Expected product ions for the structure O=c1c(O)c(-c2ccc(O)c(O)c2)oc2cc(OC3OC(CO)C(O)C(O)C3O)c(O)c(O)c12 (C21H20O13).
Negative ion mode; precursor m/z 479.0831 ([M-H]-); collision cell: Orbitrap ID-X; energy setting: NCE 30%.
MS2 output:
316.0210 13
317.0288 100
479.0820 4
